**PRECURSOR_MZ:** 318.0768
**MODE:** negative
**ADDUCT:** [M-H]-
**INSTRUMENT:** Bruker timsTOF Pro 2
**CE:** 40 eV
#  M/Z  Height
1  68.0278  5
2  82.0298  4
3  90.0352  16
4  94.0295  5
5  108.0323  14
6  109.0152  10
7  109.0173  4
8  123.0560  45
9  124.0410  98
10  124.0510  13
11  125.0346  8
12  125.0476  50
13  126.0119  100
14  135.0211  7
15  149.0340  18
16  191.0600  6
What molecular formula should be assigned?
C14H14ClN5O2
Moieties:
amide; lactam; benzene ring; aryl chloride
Deduced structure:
c1[nH]nnc1C(=O)N(C)C1CCN(c2ccccc2Cl)C1=O
Best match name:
N-[1-(2-chlorophenyl)-2-oxopyrrolidin-3-yl]-N-methyl-1H-1,2,3-triazole-4-carboxamide
